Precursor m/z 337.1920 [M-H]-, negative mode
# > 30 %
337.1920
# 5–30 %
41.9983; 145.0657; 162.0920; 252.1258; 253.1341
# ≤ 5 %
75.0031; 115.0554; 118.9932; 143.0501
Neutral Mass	338.1994
Formula	C21H26N2O2
Smiles	Cc1ccccc1CCC(=O)NC(c1cccnc1)C1CCOCC1
Instrument	Orbitrap ID-X, MSn scans merged into one pseudo-MS2
Collision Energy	stepped or merged NCE 20/40/45/60
